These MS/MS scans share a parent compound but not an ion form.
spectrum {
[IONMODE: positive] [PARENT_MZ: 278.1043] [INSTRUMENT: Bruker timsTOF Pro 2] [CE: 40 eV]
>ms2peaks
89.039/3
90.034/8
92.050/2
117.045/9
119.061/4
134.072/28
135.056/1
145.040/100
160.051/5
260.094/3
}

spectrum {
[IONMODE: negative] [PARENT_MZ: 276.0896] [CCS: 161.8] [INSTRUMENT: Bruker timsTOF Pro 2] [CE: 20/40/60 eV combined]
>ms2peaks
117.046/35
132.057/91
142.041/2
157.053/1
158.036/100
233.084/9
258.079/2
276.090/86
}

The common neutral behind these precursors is 277.0970 from 278.1043 as [M+H]+, 277.0969 from 276.0896 as [M-H]-.
1. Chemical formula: C15H11N5O
2. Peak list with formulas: from the [M+H]+ precursor, 160.051 C8H6N3O+; 145.040 C8H5N2O+; 134.072 C7H8N3+; 119.061 C7H7N2+; 117.045 C7H5N2+
3. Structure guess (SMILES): O=C(Nc1nc2ccccc2[nH]1)c1n[nH]c2ccccc12
